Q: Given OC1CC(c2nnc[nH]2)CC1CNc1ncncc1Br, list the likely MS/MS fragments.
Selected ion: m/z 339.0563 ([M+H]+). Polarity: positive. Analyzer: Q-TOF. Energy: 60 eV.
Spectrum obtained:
strong (>30%): 77.0390 [C6H5+] 79.0548 [C6H7+] 120.0559 [C6H6N3+] 131.9436 133.0632 146.9565 158.9556 [C4H4BrN2+] 173.9670 [C4H5BrN3+] 185.9665 [C5H5BrN3+]
medium (5-30%): 70.0405 [C2H4N3+] 122.0719 [C6H8N3+] 156.9413
